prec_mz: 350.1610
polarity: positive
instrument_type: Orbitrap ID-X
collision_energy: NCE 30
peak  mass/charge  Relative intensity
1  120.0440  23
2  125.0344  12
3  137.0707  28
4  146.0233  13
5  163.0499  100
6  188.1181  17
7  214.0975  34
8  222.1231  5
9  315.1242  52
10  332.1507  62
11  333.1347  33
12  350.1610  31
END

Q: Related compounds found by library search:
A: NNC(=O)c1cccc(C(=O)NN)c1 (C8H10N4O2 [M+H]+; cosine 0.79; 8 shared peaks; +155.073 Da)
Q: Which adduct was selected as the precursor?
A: [M+H]+
Q: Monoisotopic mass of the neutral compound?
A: 349.1539
Q: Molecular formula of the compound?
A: C19H19N5O2
Q: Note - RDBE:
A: 13
Q: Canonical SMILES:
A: Cc1cc(C)cc(-c2cc(NC(=O)c3ccc(NC(N)=O)cc3)n[nH]2)c1
